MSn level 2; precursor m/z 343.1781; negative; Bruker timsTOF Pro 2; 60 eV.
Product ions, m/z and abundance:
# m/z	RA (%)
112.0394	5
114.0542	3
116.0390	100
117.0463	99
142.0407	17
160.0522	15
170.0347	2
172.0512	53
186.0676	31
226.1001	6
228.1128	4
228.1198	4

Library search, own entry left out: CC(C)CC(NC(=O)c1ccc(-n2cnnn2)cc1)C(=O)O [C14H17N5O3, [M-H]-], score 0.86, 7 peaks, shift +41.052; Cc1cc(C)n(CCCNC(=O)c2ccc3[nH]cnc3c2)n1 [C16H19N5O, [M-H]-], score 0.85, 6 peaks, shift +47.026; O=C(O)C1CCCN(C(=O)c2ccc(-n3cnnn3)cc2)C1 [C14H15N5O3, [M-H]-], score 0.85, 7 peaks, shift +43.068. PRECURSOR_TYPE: [M-H]-. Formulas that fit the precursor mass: C11H24N10OS (-0.4 ppm), C18H24N4O3 (+1.6 ppm), C13H30F2N4S2 (-7.6 ppm); 43 CHNOPSFCl formulas within 10 ppm. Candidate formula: C18H24N4O3. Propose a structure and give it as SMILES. N1(C(=O)c2ccc3[nH]ncc3c2)CCCC(C(=O)NC(CC)CO)C1. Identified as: N-[(2S)-1-hydroxybutan-2-yl]-1-(1H-indazole-5-carbonyl)piperidine-3-carboxamide.
